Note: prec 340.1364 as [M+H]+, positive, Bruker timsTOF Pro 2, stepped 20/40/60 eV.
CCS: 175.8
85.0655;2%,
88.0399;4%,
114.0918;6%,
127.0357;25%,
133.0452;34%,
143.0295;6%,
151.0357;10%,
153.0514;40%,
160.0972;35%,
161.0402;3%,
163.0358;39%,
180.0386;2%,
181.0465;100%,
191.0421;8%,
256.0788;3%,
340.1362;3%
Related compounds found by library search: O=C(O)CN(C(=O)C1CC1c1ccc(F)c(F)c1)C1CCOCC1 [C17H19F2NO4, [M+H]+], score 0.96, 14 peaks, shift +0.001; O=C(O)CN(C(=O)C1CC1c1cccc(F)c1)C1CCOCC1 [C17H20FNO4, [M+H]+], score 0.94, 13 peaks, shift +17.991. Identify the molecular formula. C17H19F2NO4. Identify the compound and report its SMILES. O=C(O)CN(C(=O)C1CC1c1ccc(F)cc1F)C1CCOCC1.
